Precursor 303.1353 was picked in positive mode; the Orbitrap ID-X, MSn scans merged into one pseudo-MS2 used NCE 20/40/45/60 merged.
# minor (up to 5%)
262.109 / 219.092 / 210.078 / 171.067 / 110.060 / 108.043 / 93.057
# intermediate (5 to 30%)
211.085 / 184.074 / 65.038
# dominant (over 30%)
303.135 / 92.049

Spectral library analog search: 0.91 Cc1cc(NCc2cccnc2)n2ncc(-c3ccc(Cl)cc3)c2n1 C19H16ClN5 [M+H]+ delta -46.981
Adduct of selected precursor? [M+H]+
Molecular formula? C17H14N6
Q: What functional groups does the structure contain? benzene ring, pyridine, pyrimidine
Deduced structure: c1ccc(-c2cc(NCc3cccnc3)n3ncnc3n2)cc1
